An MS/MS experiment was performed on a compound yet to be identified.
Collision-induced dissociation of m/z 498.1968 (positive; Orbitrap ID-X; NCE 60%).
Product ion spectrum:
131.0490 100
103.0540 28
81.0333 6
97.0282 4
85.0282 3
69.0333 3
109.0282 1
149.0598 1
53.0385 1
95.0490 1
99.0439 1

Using [M+NH4]+, the arithmetic 498.1968 - 18.0338 gives 480.1630 Da for M.
The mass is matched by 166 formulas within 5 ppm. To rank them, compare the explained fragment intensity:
C17H21FN10O6 0.0 ppm, 100%
C21H30F2O8S +0.1 ppm, 100%
C23H28O11 -0.4 ppm, 100%
Tie-break: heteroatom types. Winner C23H28O11 (-0.4 ppm, RDBE 10); runner-up C17H21FN10O6 needs more element kinds.
With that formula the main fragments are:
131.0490 C9H7O+, loss of C14H25NO10
103.0540 C8H7+, loss of C15H25NO11
97.0282 C5H5O2+, loss of C18H27NO9
81.0333 C5H5O+, loss of C18H27NO10
Bond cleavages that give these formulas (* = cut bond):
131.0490 *C(=O)C=Cc1ccccc1
103.0540 *C=Cc1ccccc1
97.0282 *C=C(C*)C(=O)OC
Solution: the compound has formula C23H28O11 and SMILES COC(=O)C1=CC(O)C(O)C(OC2OC(COC(=O)C=Cc3ccccc3)C(O)C(O)C2O)C1.
